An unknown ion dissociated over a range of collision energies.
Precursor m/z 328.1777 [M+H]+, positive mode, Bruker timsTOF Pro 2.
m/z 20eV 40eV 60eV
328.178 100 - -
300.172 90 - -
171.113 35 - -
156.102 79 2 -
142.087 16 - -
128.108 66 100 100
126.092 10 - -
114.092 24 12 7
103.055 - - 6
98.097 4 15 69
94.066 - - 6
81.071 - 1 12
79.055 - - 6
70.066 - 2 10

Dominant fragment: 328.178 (C17H22N5O2+) at low energy, 128.108 (C7H14NO+) at high energy.
FRAGMENTS: 156.102 C8H14NO2+; 142.087 C7H12NO2+; 128.108 C7H14NO+; 114.092 C6H12NO+; 98.097 C6H12N+; 81.071 C6H9+
FORMULA: C17H21N5O2
SMILES: CC1(C)CN(C(=O)Cn2nnnc2C=Cc2ccccc2)CCO1
